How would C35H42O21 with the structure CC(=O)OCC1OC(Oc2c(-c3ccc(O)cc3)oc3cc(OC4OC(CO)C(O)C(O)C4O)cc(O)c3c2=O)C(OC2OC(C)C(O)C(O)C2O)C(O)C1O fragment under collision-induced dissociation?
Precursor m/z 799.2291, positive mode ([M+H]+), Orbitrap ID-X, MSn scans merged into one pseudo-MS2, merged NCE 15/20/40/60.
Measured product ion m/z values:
68.997: 48 "C3HO2+"; 69.033: 40 "C4H5O+"; 81.033: 65 "C5H5O+"; 85.028: 45 "C4H5O2+"; 121.028: 111 "C7H5O2+"; 153.018: 164 "C7H5O4+"; 165.018: 51 "C8H5O4+"; 187.060: 67 "C8H11O5+"; 205.071: 47 "C8H13O6+"; 287.055: 999 "C15H11O6+"; 449.108: 263 "C21H21O11+"; 653.171: 77 "C29H33O17+"
